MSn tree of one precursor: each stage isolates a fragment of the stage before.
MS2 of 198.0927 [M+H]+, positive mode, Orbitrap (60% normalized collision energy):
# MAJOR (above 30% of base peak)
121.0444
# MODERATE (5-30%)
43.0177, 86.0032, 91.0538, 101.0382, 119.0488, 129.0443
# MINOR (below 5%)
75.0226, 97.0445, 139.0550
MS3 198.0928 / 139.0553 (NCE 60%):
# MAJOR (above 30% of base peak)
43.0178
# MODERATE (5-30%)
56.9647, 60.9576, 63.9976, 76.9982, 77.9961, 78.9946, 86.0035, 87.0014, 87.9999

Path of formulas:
C10H13FNO2+, minus C2H5NO gives C8H8FO+
Formula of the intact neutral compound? C10H12FNO2
Canonical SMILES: CNC(C)(C(=O)O)c1ccc(F)cc1
Chemical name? 2-(4-fluorophenyl)-2-(methylamino)propanoic acid
